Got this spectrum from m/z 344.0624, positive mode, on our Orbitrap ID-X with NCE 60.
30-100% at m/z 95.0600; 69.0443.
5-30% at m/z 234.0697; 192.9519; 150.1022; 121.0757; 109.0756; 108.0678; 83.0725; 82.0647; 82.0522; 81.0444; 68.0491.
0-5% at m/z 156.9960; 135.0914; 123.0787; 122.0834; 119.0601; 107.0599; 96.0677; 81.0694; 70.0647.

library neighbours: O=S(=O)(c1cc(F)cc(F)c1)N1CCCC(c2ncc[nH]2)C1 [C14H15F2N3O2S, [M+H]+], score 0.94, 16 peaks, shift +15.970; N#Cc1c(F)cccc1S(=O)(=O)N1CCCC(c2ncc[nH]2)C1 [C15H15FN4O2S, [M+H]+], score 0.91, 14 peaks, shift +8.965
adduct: [M+H]+
neutral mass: 343.0558
candidate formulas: C12H17ClF2NO4P (-0.2 ppm), C7H14F4N3O6P (-1.5 ppm), C14H15ClFN3O2S (-1.8 ppm), C8H15F5N3O2PS (+2.5 ppm); 52 CHNOPSFCl formulas within 5 ppm
formula: C14H15ClFN3O2S
groups: sulfonamide; benzene ring; piperidine; imidazole; aryl fluoride; aryl chloride
smiles: O=S(=O)(c1cc(Cl)ccc1F)N1CCCC(c2ncc[nH]2)C1
